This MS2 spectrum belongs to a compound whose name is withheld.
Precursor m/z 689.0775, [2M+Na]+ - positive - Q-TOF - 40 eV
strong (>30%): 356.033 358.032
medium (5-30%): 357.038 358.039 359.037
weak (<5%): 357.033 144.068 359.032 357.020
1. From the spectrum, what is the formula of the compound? C13H16ClNO5S
2. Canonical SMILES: C1COCC(CC(=O)O)N1S(=O)(=O)c1c(C)cccc1Cl
3. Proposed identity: 2-[4-(2-chloro-6-methylbenzenesulfonyl)morpholin-3-yl]acetic acid
